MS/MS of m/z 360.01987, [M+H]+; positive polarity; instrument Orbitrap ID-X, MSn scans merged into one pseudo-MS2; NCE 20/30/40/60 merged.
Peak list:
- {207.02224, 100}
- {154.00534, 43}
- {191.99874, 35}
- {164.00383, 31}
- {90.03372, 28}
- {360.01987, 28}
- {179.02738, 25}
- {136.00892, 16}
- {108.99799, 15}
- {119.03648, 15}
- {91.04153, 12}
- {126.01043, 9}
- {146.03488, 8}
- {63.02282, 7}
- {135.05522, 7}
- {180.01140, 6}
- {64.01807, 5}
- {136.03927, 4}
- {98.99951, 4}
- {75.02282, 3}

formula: C16H10ClN3O3S
smiles: c1cc(OC)cc2sc3nc(=O)n(-c4cccc(Cl)c4)c(=O)n3c12
name: PDE11-IN-1
